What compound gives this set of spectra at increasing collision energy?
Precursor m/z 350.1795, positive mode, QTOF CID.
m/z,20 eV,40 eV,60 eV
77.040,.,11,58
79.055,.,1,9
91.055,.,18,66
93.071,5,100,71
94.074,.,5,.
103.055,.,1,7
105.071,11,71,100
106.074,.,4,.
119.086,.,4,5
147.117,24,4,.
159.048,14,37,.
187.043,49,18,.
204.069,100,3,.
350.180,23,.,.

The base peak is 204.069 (C8H14NO3S+) when the collision energy is low and 105.071 (C8H9+) when it is high.
- Adduct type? [M+H]+
- Exercise: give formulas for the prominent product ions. 204.069 C8H14NO3S+; 187.043 C8H11O3S+; 159.048 C7H11O2S+; 147.117 C11H15+; 105.071 C8H9+; 93.071 C7H9+; 91.055 C7H7+; 77.040 C6H5+
- Top-ranked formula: C19H27NO3S
- Structure, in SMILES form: Cc1ccccc1CC(C)(C)NC(=O)C1CC12CCS(=O)(=O)CC2
- Compound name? N-[2-methyl-1-(2-methylphenyl)propan-2-yl]-6,6-dioxo-6lambda6-thiaspiro[2.5]octane-1-carboxamide
